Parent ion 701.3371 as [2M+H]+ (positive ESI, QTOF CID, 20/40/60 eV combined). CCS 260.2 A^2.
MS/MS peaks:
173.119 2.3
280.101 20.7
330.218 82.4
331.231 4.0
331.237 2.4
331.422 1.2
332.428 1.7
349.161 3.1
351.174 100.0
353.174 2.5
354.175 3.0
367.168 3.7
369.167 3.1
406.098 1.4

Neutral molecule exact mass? 350.1664. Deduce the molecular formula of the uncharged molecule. C18H26N2O3S. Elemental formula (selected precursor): C36H53N4O6S2+. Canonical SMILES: CS(=O)(=O)C1CCCN(C(=O)c2ccc(CN3CCCC3)cc2)C1. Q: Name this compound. 3-methanesulfonyl-1-{4-[(pyrrolidin-1-yl)methyl]benzoyl}piperidine.
